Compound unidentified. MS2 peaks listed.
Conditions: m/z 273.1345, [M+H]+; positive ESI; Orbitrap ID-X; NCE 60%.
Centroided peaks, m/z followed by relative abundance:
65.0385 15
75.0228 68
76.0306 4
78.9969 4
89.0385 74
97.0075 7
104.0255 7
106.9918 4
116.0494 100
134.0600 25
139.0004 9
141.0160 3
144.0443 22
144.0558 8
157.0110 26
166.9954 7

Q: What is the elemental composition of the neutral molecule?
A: C14H16N4O2
Q: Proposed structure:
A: COC1CCN(C(=O)c2cccc(-n3ccnn3)c2)C1
